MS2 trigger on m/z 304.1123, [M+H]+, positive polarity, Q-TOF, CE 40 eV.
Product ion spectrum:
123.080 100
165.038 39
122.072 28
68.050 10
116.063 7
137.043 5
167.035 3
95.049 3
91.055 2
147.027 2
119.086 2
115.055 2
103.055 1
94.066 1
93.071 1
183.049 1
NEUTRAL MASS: 303.1041
FRAGMENTS: 165.038 C9H9OS+; 137.043 C8H9S+; 122.072 C6H8N3+; 116.063 C9H8+
DIAGNOSTIC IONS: 91.055 = benzyl/tropylium
FORMULA: C15H17N3O2S
GROUPS: benzene ring
NAME: 3-cyclopropyl-5-[(2,3-dihydro-1H-indene-5-sulfonyl)methyl]-1H-1,2,4-triazole
SMILES: O=S(=O)(Cc1nc(C2CC2)n[nH]1)c1ccc2c(c1)CCC2
